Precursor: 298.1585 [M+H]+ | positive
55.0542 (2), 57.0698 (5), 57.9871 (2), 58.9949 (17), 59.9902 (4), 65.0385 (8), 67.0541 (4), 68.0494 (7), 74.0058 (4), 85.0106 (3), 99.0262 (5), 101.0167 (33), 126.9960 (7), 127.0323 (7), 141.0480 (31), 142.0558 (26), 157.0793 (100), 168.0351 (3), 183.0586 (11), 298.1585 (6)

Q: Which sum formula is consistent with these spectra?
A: C14H23N3O2S
Q: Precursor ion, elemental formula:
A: C14H24N3O2S+
Q: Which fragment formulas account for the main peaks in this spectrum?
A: 157.0793 C7H13N2S+; 141.0480 C6H9N2S+; 101.0167 C3H5N2S+
Q: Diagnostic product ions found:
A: 57.0698 = butyl cation
Q: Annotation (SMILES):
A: CC(C)(C)c1cnc(NC(=O)NC2CC(O)C2(C)C)s1
Q: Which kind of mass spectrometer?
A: Orbitrap ID-X, MSn scans merged into one pseudo-MS2
Q: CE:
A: NCE 20/30/40/60 merged
